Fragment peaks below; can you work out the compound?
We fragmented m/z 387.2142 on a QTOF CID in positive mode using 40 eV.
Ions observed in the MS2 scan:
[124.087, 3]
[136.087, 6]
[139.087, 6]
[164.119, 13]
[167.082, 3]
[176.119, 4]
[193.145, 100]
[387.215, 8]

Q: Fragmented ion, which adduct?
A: [M+H]+
Q: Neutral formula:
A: C19H26N6O3
Q: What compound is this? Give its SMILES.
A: O=C(CN1C(=O)NC2(CCCC2)C1=O)N1CCCC(c2nnc3n2CCC3)C1
